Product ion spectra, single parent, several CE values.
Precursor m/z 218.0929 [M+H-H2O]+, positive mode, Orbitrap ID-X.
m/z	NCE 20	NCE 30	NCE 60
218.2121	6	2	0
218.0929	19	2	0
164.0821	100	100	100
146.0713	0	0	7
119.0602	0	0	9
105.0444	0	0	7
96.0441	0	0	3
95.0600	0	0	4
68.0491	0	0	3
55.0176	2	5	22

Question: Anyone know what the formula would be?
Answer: C11H13N3O3
Question: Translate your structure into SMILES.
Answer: Cc1cc(=O)n(CCC(=O)O)c2nn(C)cc12
